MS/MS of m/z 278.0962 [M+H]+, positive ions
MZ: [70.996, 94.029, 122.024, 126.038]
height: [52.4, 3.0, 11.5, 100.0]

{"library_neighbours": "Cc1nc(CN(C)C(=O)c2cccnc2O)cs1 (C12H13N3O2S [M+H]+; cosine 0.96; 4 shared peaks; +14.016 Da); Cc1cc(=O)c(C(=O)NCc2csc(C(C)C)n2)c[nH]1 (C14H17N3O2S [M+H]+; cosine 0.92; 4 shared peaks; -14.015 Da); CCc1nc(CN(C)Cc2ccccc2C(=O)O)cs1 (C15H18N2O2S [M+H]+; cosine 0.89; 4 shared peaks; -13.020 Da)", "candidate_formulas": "C13H15N3O2S (+1.5 ppm), C12H20ClNO2S (-5.1 ppm), C6H18ClFN5O2P (+6.7 ppm), C15H13F2NO2 (-9.1 ppm); 30 CHNOPSFCl formulas within 10 ppm", "formula": "C13H15N3O2S", "precursor_ion": "C13H16N3O2S+", "fragments": "126.038 C6H8NS+; 122.024 C6H4NO2+; 94.029 C5H4NO+", "smiles": "CCc1nc(CN(C)C(=O)c2cccnc2O)cs1", "instrument": "Bruker timsTOF Pro 2", "collision_energy": "40 eV", "ccs": "158.8"}
